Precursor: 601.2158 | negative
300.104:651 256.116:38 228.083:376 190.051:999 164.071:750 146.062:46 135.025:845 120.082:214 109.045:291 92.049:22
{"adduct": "[2M-H]-", "formula": "C17H16FNO3", "rdbe": "10", "groups": "carboxylic acid; amide; benzene ring; aryl fluoride", "smiles": "O=C(O)CCc1ccc(NC(=O)Cc2ccc(F)cc2)cc1", "instrument": "Bruker timsTOF Pro 2", "collision_energy": "60 eV", "ccs": "230.8"}
